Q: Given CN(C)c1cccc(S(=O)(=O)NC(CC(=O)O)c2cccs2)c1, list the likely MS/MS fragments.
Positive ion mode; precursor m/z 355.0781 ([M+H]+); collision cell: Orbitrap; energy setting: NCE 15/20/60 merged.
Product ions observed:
201.069,100% / 113.006,59% / 155.016,38% / 186.046,28% / 85.011,16% / 111.026,3% / 185.038,3% / 107.060,3% / 121.076,2% / 121.089,2%
